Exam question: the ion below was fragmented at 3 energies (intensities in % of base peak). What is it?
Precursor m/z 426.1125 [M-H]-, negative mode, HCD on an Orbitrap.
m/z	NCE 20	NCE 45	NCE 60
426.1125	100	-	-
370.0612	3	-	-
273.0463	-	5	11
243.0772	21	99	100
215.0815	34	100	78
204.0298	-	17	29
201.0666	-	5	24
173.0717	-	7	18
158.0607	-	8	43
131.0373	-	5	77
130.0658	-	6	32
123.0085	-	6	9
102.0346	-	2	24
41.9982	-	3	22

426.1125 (C21H20N3O5S-) rules the low-energy spectrum, and 243.0772 (C13H11N2O3-) rules the high-energy one.
Which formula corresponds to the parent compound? C21H21N3O5S
Best-matching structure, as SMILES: COc1ccc(-c2c(C)noc2NC(C)=O)cc1S(=O)(=O)N1CCc2ccccc21
Any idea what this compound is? N-{4-[3-(2,3-DIHYDRO-1H-INDOLE-1-SULFONYL)-4-METHOXYPHENYL]-3-METHYL-1,2-OXAZOL-5-YL}ACETAMIDE
